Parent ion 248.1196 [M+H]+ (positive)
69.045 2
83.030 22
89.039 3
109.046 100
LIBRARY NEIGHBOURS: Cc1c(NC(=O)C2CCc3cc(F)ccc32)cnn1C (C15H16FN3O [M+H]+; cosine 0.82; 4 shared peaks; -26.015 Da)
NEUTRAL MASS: 247.1121
FORMULA: C13H14FN3O
FRAGMENTS: 109.046 C7H6F+; 89.039 C7H5+
SMILES: O=C(Cc1ccccc1F)NCCn1ccnc1
INSTRUMENT: Bruker timsTOF Pro 2
COLLISION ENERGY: 60 eV
CCS: 150.9
